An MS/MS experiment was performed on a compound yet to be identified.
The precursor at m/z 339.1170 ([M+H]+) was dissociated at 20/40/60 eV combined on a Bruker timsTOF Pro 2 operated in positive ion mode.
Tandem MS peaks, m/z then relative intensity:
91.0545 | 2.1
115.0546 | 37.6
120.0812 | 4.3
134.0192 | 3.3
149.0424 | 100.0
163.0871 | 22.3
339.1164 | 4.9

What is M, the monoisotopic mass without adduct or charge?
338.1089
Note: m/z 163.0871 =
C9H11N2O+
Any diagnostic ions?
91.0545 = benzyl/tropylium
Formula:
C19H18N2O2S
List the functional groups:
amide, lactam, thioether, benzene ring
Molecular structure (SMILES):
O=C1NCCc2ccc(NC(=O)C3SCCc4ccccc43)cc21
Exam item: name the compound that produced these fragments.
N-(1-oxo-1,2,3,4-tetrahydroisoquinolin-7-yl)-3,4-dihydro-1H-2-benzothiopyran-1-carboxamide
